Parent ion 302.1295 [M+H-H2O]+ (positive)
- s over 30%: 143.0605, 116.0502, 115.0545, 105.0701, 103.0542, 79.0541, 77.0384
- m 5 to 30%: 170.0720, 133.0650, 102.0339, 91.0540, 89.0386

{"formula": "C19H17N3O2", "smiles": "c1ccc(C(=O)NC2c3ccccc3CC2O)c(-n2cccn2)c1", "instrument": "Bruker timsTOF Pro 2", "collision_energy": "60 eV", "ccs": "164.5"}
